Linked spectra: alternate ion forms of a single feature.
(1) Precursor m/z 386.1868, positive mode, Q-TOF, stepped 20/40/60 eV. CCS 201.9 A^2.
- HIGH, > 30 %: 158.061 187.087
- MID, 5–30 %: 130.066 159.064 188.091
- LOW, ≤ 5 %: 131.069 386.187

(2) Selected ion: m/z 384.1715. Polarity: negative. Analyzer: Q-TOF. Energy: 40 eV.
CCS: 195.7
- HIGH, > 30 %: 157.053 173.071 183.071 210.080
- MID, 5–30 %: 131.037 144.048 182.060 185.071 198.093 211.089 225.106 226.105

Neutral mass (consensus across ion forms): 385.1795 from 386.1868 as [M+H]+, 385.1788 from 384.1715 as [M-H]-
What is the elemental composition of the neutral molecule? C24H23N3O2. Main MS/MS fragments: from the [M+H]+ precursor, 187.087 C11H11N2O+; 158.061 C10H8NO+; 130.066 C9H8N+. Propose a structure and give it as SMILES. c12cc(OC)ccc1[nH]cc2C1=CCN(Cc2cc3ccccc3[nH]c2=O)CC1. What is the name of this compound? 3-{[4-(5-methoxy-1H-indol-3-yl)-1,2,3,6-tetrahydropyridin-1-yl]methyl}-1,2-dihydroquinolin-2-one.
